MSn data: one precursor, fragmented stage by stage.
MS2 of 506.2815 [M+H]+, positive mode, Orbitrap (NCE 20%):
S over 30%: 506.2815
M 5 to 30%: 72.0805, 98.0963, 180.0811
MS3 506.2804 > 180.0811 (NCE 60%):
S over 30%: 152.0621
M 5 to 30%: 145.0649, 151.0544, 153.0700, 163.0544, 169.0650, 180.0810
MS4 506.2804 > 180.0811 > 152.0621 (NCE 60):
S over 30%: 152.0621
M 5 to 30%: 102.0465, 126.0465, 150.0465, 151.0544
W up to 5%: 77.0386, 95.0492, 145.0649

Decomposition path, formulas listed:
C33H36N3O2+ -(C20H26N2O2)-> C13H10N+ -(CH2N)-> C12H8+
Candidate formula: C33H35N3O2
Compound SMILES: CC(C)NCC(O)COC(Cn1c2ccccc2c2ccccc21)Cn1c2ccccc2c2ccccc21
